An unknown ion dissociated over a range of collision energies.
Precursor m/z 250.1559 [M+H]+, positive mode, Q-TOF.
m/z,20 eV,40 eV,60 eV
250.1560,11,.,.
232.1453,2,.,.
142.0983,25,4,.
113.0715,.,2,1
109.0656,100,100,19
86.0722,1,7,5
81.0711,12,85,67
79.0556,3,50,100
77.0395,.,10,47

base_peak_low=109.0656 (C7H9O+); base_peak_high=79.0556 (C6H7+)
{"fragments": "142.0983 C6H12N3O+, 109.0656 C7H9O+, 81.0711 C6H9+, 79.0556 C6H7+, 77.0395 C6H5+", "formula": "C13H19N3O2", "smiles": "c1(CCNC(=O)C2C3CCCC32)noc(CC)n1"}
